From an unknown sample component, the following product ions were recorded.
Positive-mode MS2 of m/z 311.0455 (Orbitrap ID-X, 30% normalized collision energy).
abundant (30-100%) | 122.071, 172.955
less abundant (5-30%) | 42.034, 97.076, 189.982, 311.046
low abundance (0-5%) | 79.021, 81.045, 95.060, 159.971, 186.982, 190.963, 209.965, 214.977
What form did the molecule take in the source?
[M+H]+
Anyone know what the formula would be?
C13H12Cl2N4O
Groups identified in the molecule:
amide, benzene ring, pyrazole, aryl chloride
SMILES:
Cc1nn(C)cc1C=NNC(=O)c1cc(Cl)ccc1Cl
